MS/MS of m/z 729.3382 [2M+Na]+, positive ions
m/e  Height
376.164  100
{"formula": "C20H23N3O3", "fragments": "376.164 C20H23N3NaO3+", "instrument": "Bruker timsTOF Pro 2", "collision_energy": "40 eV", "ccs": "272.9"}
